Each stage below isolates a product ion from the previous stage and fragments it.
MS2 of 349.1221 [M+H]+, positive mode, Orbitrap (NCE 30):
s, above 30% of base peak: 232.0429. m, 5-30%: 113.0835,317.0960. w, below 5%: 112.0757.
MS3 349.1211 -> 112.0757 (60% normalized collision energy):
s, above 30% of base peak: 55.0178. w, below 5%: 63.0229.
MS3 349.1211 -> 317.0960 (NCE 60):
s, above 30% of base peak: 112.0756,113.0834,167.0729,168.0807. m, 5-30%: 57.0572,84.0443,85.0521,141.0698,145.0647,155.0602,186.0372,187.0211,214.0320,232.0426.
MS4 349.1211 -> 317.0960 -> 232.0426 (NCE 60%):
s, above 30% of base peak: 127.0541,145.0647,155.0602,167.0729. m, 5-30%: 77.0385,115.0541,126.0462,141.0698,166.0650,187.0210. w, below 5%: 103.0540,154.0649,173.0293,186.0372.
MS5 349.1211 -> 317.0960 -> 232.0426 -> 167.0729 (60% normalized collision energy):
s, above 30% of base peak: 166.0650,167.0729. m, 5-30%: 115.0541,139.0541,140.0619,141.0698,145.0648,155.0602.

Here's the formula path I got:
C17H21N2O4S+ -(C11H11NO3S)-> C6H10NO+
C17H21N2O4S+ -(CH4O)-> C16H17N2O3S+ -(C4H7NO)-> C12H10NO2S+ -(HO2S)-> C12H9N+
{"formula": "C17H20N2O4S", "smiles": "COCCCNC(=O)C(C)N1c2cccc3cccc(c23)S1(=O)=O"}
